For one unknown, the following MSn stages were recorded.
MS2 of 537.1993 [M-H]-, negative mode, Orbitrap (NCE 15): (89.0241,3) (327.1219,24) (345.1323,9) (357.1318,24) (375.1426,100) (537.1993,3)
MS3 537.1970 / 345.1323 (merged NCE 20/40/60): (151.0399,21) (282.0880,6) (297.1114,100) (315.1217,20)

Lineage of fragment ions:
C26H33O12-, minus C7H12O6 gives C19H21O6-
1. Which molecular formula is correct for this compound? C26H34O12
2. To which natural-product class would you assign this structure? Shikimates and Phenylpropanoids > Lignans > Furanoid lignans
3. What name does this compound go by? challenge-125
4. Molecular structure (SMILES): COc1cc(C(O)C2COC(c3ccc(OC4OC(CO)C(O)C(O)C4O)c(OC)c3)C2CO)ccc1O
5. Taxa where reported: Saussurea laniceps
